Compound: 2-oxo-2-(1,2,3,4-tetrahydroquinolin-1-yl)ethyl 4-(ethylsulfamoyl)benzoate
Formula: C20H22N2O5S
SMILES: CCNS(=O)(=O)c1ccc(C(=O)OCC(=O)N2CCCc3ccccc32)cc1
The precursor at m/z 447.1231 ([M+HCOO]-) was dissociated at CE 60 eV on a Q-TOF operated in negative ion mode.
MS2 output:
104.0519;89 118.0663;5 119.0744;51 119.0798;15 132.0823;23 148.0409;100 163.0642;11 163.0697;7
Collision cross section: 196.9
